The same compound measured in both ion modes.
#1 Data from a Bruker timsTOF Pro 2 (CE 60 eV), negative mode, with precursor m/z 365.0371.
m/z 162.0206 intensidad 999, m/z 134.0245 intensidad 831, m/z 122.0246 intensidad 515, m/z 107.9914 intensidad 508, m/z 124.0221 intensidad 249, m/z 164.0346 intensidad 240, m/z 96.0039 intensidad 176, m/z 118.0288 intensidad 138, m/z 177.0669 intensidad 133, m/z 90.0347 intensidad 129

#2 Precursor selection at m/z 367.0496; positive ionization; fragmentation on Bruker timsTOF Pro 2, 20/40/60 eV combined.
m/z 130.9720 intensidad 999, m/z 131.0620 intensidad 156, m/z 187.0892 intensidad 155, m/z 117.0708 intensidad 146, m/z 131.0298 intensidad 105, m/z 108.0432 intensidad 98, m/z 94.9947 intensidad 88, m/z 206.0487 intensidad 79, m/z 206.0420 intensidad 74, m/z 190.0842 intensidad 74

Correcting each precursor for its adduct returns 366.0444 from 365.0371 as [M-H]-, 366.0423 from 367.0496 as [M+H]+.
FORMULA: C16H15ClN2O4S
FRAGMENTS: from the [M+H]+ precursor, 130.9720 C5H4ClS+, 108.0432 C6H6NO+, 94.9947 C5H3S+
SMILES: CN(Cc1ccc(Cl)s1)C(=O)COc1cccc2c1NC(=O)CO2
